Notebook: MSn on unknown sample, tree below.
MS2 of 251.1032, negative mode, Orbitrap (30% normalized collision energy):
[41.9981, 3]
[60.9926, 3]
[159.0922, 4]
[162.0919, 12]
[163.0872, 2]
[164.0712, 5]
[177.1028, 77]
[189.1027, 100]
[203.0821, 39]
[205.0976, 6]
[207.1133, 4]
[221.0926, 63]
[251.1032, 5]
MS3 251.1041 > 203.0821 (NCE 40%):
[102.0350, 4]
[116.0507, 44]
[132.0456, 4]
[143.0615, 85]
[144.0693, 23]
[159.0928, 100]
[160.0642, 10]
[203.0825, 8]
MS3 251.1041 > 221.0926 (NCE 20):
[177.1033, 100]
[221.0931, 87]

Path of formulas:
C12H15N2O4- -(CH4O2)-> C11H11N2O2-
C12H15N2O4- -(CH2O)-> C11H13N2O3-
Q: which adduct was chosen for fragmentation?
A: [M-H]-
Q: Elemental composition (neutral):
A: C12H16N2O4
Q: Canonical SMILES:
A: N(C(=O)c1cccc(N(C)C)c1)C(CO)C(=O)O
